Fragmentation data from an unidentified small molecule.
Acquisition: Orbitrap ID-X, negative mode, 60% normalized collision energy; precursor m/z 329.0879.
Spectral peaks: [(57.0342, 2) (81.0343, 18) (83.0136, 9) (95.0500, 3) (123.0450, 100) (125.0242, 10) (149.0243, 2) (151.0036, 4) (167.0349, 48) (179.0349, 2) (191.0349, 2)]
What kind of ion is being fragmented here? [M-H]-. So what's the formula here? C14H18O9. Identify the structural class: Organic oxygen compounds > Organooxygen compounds > Carbohydrates and carbohydrate conjugates. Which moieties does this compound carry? ketone; phenol; alcohol; glycoside; benzene ring. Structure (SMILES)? CC(=O)c1c(O)cc(OC2OC(CO)C(O)C(O)C2O)cc1O. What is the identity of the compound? Phloracetophenone 4'-O-glucoside. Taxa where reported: Rhododendron ferrugineum, Bursera simaruba.
